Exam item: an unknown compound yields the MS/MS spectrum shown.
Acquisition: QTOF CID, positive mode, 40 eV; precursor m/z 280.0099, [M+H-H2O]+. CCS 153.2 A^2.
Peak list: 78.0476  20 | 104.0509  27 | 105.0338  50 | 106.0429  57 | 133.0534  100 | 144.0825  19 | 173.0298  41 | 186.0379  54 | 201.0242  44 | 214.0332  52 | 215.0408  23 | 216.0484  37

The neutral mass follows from [M+H-H2O]+ as 280.0099 + 17.0033 = 297.0132 Da.
Note: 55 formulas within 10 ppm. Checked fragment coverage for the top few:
C6H10F3NO7S +0.6 ppm, 96%
C12H11NO4S2 +0.8 ppm, 100%
C9H12FNO5S2 -3.0 ppm, 100%
Coverage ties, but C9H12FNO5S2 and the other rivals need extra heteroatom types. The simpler C12H11NO4S2 is right (+0.8 ppm; RDBE 8).
Fragments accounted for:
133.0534 C8H7NO+, loss of C4H3O2S2
106.0429 C7H6O+, loss of C5H4NO2S2
105.0338 C7H5O+, loss of C5H5NO2S2; benzoyl
104.0509 C7H6N+, loss of C5H4O3S2
78.0476 C6H6+, loss of C6H4NO3S2
Identified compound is 2-methyl-6-(thiophene-3-sulfonamido)benzoic acid; C12H11NO4S2; Cc1cccc(NS(=O)(=O)c2ccsc2)c1C(=O)O
